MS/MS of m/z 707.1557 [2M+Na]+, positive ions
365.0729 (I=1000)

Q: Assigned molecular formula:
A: C15H13F3N2O4
Q: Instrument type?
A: Bruker timsTOF Pro 2
Q: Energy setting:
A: stepped 20/40/60 eV
Q: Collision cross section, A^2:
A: 249.4
